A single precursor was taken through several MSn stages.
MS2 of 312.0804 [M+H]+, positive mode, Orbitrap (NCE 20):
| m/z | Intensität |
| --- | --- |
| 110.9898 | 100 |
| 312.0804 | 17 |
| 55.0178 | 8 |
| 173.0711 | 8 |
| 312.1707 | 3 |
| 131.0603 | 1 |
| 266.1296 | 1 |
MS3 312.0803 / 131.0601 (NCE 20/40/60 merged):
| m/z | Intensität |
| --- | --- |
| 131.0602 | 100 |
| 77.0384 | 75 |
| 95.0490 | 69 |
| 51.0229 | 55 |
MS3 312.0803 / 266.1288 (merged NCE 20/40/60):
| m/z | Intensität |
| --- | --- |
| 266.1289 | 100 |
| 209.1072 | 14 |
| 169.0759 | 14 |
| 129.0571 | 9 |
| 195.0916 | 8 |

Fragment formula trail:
C16H14N3O2S+, minus C8H7NO2S gives C8H7N2+
FORMULA	C16H13N3O2S
SMILES	O=C(c1cccs1)N1CC(c2nc(-c3ccccc3)no2)C1
